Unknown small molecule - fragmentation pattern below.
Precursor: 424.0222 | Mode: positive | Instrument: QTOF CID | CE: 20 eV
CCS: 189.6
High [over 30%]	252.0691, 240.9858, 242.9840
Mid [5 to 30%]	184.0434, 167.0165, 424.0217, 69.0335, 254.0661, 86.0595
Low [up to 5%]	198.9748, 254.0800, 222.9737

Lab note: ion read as [M+H]+, so M = 424.0222 - 1.0073 = 423.0149 Da.
The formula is C18H18BrNO4S (+2.2 ppm, RDBE 10).
Peak-by-peak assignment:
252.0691 C12H14NO3S+, loss of C6H5BrO
240.9858 C10H10BrO2+, loss of C8H9NO2S
184.0434 C8H10NO2S+, loss of C10H9BrO2
167.0165 C8H7O2S+, loss of C10H12BrNO2
86.0595 C4H8NO+, loss of C14H11BrO3S
69.0335 C4H5O+, loss of C14H14BrNO3S
Output: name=4-(2-bromophenoxy)-N-(1,1-dioxo-2,3-dihydro-1lambda6-benzothiophen-3-yl)butanamide; formula=C18H18BrNO4S; smiles=O=C(CCCOc1ccccc1Br)NC1CS(=O)(=O)c2ccccc21
